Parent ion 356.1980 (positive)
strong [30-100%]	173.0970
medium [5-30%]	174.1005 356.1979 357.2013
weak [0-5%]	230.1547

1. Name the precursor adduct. [M+H]+
2. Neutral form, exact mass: 355.1896
3. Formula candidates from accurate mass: C17H26FN3O4 (0.0 ppm), C20H25N3O3 (+3.2 ppm), C20H25F4N (-4.5 ppm), C13H30FN5OS2 (+8.8 ppm); 42 CHNOPSFCl formulas within 10 ppm
4. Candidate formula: C20H25N3O3
5. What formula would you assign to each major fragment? 230.1547 C15H20NO+, 173.0970 C12H13O+
6. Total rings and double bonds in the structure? 10
7. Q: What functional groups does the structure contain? amide, benzene ring, morpholine
8. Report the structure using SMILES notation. Cc1nnc(C2CN(C(=O)c3ccc(C4CCCC4)cc3)CC(C)O2)o1
9. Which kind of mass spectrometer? Bruker timsTOF Pro 2
10. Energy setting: 20 eV
11. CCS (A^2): 190.5
